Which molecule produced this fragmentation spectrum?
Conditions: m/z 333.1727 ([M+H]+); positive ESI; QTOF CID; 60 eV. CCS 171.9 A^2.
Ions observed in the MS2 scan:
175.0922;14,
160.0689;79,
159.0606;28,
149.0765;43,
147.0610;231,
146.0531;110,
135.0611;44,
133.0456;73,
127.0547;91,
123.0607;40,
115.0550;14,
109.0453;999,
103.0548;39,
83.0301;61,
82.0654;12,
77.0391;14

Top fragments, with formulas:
160.0689 C11H9F+, 147.0610 C10H8F+, 146.0531 C10H7F+, 127.0547 C10H7+, 109.0453 C7H6F+
Assign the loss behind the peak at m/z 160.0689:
C6H13N4O2
Which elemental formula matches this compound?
C17H21FN4O2
Which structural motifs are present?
amide; alcohol; benzene ring; pyrrolidine; aryl fluoride
SMILES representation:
O=C(CCn1cncn1)N1CCC(CO)(Cc2ccc(F)cc2)C1
